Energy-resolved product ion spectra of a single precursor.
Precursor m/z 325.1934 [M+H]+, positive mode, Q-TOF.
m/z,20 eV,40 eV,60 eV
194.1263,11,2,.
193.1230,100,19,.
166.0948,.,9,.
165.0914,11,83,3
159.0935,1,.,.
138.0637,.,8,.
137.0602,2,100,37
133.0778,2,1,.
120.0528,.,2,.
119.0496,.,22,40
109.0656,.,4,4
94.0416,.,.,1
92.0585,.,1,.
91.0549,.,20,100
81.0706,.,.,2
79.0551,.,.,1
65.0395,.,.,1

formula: C17H25FN2O3
smiles: CCOc1ccc(C(C)NC(=O)C2(F)CCNC2)cc1OCC
